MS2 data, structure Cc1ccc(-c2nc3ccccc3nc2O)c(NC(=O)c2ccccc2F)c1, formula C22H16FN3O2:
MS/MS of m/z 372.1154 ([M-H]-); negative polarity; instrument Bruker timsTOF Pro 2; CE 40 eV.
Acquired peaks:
S (above 30% of base peak): m/z 95.0304 [C6H4F-], 232.0886
M (5-30%): m/z 75.0240 [C6H3-], 231.0805, 306.1044, 326.1113 [C21H13FN3-], 372.1156 [C22H15FN3O2-]
Ion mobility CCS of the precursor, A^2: 191.4
